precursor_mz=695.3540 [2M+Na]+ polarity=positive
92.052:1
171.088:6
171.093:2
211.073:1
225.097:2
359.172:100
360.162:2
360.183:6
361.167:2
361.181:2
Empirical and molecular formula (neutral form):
C21H24N2O2
Degrees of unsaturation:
11
Identity:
2-(2,3-dihydro-1H-inden-5-yloxy)-1-[2-(pyridin-2-yl)pyrrolidin-1-yl]propan-1-one
2D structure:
C1(c2ccccn2)CCCN1C(=O)C(C)Oc1ccc2c(c1)CCC2
Instrument:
Bruker timsTOF Pro 2
Collision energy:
40 eV
CCS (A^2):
264.6
